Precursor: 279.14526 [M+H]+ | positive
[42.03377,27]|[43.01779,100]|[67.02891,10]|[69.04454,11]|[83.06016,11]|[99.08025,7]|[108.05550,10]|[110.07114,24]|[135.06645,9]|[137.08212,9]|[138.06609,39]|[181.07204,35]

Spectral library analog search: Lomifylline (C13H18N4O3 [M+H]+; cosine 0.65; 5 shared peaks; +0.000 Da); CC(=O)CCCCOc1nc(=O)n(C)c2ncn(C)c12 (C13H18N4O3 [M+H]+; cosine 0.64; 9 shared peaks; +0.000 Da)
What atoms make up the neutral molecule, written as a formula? C13H18N4O3
Name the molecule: pentoxifylline
Proposed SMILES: CC(=O)CCCCn1c(=O)c2c(ncn2C)n(C)c1=O
MS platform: Orbitrap ID-X
Collision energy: 60% (normalized)
